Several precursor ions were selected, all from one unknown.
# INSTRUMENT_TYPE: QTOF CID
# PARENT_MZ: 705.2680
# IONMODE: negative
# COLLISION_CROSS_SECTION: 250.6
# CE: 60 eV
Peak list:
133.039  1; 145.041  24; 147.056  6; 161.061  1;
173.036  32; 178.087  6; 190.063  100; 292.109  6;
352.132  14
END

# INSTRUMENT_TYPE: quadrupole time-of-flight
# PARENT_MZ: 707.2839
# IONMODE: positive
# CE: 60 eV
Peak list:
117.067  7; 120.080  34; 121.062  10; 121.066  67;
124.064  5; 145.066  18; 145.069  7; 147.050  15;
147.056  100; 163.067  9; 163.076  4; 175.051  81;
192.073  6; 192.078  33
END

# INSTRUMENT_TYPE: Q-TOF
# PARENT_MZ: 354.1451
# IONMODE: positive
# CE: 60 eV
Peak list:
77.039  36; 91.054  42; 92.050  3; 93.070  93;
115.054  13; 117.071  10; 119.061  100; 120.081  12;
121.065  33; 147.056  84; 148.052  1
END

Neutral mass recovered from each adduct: 353.1376 from 705.2680 as [2M-H]-; 353.1383 from 707.2839 as [2M+H]+; 353.1378 from 354.1451 as [M+H]+.
What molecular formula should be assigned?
C19H19N3O4
Annotate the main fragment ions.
from the [M+H]+ precursor, 147.056 C8H7N2O+; 119.061 C7H7N2+; 93.070 C7H9+; 91.054 C7H7+; 77.039 C6H5+
Assigned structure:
Cc1ccccc1C(CC(=O)O)NC(=O)Cn1c(=O)[nH]c2ccccc21
